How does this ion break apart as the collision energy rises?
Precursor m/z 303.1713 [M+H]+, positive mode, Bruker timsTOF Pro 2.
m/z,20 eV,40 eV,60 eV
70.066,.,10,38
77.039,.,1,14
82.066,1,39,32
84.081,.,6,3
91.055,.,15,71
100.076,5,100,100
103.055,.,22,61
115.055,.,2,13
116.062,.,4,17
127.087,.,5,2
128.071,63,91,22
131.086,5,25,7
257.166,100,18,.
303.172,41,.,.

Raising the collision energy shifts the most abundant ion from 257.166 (C16H21N2O+) to 100.076 (C5H10NO+).
Base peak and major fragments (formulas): 257.166 C16H21N2O+, 131.086 C10H11+, 128.071 C6H10NO2+, 116.062 C9H8+, 115.055 C9H7+, 103.055 C8H7+, 100.076 C5H10NO+, 91.055 C7H7+
What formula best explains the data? C17H22N2O3
Structure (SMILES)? OC(=O)C1CCCN1CC(=O)NCC1(c2ccccc2)CC1
